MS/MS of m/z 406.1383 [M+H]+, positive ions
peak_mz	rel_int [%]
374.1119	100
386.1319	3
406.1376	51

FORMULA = C20H18F3N3O3
NEUTRAL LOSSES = CH4O (methanol) to 374.1119
SMILES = COCc1nc2cc(NC3CCN(c4ccc(C(F)(F)F)cc4)C3=O)ccc2o1
INSTRUMENT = Bruker timsTOF Pro 2
COLLISION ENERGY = 20 eV
CCS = 202.8
